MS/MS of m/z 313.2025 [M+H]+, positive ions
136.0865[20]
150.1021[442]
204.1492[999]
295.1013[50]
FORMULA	C18H24N4O
FRAGMENTS	204.1492 C12H18N3+; 150.1021 C8H12N3+
RDBE	9
SMILES	Cc1cccc(OCC2CCCN(c3nc(C)cc(C)n3)C2)n1
NAME	4,6-dimethyl-2-(3-{[(6-methylpyridin-2-yl)oxy]methyl}piperidin-1-yl)pyrimidine
INSTRUMENT	Orbitrap ID-X
COLLISION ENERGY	NCE 30%
